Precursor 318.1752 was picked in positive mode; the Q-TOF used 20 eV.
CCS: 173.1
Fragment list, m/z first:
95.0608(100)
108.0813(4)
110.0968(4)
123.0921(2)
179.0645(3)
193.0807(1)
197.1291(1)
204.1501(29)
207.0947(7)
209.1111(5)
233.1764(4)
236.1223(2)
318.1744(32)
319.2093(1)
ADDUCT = [M+H]+
FORMULA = C16H23N5S
SMILES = N1CCC2(CC1)CC2N(Cc1cnn(C)c1)Cc1nccs1
